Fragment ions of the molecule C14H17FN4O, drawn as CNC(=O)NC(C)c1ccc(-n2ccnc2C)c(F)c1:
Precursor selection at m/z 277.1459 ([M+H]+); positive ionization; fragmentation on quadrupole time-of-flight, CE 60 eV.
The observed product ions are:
strong (>30%): 176.0749 203.0982
medium (5-30%): 108.0373 109.0450 115.0546 123.0482 135.0482 135.0609 136.0555 161.0595 162.0716 175.0665 202.0779
weak (<5%): 83.0607 116.0525 142.0654
Collision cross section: 167.9
